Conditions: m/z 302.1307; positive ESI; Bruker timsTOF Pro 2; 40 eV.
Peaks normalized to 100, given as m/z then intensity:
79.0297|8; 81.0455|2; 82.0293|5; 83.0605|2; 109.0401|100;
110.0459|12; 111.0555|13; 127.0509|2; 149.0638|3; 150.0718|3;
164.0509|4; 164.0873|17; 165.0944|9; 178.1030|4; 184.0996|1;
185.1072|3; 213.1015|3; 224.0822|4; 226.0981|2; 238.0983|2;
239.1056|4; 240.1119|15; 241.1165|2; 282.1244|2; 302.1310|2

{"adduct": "[M+H]+", "formula": "C16H16FN3O2", "smiles": "COc1cncc(C(=O)N2CCCc3c(C)ccc(F)c32)n1", "name": "8-fluoro-1-(6-methoxypyrazine-2-carbonyl)-5-methyl-1,2,3,4-tetrahydroquinoline"}
